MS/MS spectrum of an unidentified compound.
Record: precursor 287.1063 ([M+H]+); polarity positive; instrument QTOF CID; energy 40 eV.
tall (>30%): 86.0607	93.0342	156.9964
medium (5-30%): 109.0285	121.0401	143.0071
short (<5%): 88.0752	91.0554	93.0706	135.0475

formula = C12H18N2O4S
groups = primary amine; sulfonamide; benzene ring; morpholine
smiles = NCCOc1ccc(S(=O)(=O)N2CCOCC2)cc1
